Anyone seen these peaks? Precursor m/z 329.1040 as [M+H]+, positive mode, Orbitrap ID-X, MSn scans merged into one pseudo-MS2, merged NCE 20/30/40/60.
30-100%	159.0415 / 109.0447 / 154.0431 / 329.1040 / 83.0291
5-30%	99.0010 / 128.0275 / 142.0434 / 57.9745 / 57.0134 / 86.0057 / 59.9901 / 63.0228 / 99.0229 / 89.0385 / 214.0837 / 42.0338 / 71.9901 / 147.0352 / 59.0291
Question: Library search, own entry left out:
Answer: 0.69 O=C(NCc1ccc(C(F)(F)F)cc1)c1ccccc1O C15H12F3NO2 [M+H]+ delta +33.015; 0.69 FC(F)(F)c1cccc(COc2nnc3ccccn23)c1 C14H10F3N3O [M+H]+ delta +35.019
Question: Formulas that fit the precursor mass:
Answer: C14H15F3N4S (-0.7 ppm), C17H17N2O3P (-2.9 ppm), C18H17ClN2O2 (-3.4 ppm), C11H22ClN2O5P (+3.8 ppm); 38 CHNOPSFCl formulas within 5 ppm
Question: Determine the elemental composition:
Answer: C14H15F3N4S
Question: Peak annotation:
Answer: 159.0415 C8H6F3+, 154.0431 C6H8N3S+, 128.0275 C4H6N3S+, 109.0447 C7H6F+, 99.0010 C3H3N2S+
Question: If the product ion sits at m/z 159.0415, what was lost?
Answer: C6H10N4S
Question: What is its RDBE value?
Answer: 8
Question: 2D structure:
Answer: n1nc(N2CC(NCc3cccc(C(F)(F)F)c3)C2)sc1C
